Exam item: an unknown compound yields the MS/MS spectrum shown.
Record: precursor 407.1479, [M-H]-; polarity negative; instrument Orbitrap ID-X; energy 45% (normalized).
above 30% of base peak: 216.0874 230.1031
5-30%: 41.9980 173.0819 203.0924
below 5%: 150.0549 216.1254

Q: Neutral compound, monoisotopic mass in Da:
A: 408.1546
Q: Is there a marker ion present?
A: 41.9980 = cyanate
Q: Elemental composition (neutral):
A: C20H20N6O4
Q: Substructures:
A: ester, amide, methoxy, benzene ring, pyrrolidine, pyrimidine
Q: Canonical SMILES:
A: COC(=O)c1ccc(NC(=O)Cn2cnc3nc(N4CCCC4)ncc3c2=O)cc1
